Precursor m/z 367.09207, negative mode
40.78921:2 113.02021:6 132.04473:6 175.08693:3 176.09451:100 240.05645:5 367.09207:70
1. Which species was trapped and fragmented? [M-H]-
2. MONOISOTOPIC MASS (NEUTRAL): 368.1006
3. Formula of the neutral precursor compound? C17H18F2N2O3S
4. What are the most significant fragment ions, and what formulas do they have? 240.05645 C10H12N2O3S-; 176.09451 C10H12N2O-; 175.08693 C10H11N2O-; 132.04473 C8H6NO-; 113.02021 C6H3F2-
5. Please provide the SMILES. CN(C)C(=O)Cc1ccc(NS(=O)(=O)Cc2cc(F)cc(F)c2)cc1
6. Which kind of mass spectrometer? Orbitrap ID-X
7. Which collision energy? stepped or merged NCE 20/45/60
